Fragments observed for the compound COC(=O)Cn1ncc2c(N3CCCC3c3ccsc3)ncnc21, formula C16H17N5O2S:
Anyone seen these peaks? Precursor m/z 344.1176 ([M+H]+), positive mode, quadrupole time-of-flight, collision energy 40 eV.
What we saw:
91.054 84
97.011 295 C5H5S+
103.055 267
104.062 81
135.027 164 C8H7S+
137.043 999 C8H9S+
148.062 63 C6H6N5+
208.084 140 C8H10N5O2+
220.084 289 C9H10N5O2+
260.115 222 C12H14N5O2+
284.097 73 C14H14N5S+
344.117 64 C16H18N5O2S+
Collision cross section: 178.8
